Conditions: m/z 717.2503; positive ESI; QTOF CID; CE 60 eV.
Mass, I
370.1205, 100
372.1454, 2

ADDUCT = [2M+Na]+
NEUTRAL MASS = 347.1304
FORMULA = C17H21N3O3S
PRECURSOR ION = C34H42N6NaO6S2+
